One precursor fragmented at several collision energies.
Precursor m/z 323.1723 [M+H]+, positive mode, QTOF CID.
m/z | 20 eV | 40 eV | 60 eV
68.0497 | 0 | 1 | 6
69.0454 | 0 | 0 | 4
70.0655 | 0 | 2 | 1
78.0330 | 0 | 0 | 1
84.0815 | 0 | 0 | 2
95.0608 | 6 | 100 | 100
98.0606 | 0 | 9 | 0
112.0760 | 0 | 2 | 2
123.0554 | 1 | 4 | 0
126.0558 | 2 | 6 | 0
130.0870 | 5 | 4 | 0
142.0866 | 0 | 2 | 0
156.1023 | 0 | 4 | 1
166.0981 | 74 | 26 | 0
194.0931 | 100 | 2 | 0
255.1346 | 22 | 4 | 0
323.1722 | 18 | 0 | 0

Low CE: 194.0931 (C9H12N3O2+) most intense. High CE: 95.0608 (C5H7N2+) most intense.
Q: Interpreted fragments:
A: 255.1346 C12H19N2O4+; 194.0931 C9H12N3O2+; 166.0981 C8H12N3O+; 95.0608 C5H7N2+
Q: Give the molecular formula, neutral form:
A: C15H22N4O4
Q: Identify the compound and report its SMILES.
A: O=C(CN(C)C(=O)C(C)n1cccn1)N1CCC(C(=O)O)CC1
